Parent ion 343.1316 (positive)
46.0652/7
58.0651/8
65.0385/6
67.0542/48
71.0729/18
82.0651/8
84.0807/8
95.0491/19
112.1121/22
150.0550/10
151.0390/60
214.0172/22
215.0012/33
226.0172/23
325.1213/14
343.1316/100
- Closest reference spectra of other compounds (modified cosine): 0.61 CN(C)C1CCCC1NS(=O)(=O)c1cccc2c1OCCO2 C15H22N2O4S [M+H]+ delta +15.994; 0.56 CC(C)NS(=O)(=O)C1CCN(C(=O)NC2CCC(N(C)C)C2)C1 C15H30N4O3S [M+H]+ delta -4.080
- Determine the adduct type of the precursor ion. [M+H]+
- Formula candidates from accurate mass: C16H15FN6O2 (+0.8 ppm), C12H20F2N2O7 (+1.4 ppm), C15H22N2O5S (-1.8 ppm), C14H25F2O3PS (+3.8 ppm), C14H20FN4O3P (-4.0 ppm); 36 CHNOPSFCl formulas within 5 ppm
- Identify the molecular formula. C15H22N2O5S
- Structure, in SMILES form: C1(CNS(=O)(=O)c2cc(OC)ccc2C(=O)O)CC(N(C)C)C1
- Instrument: Orbitrap ID-X
- Which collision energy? stepped or merged NCE 20/45/60
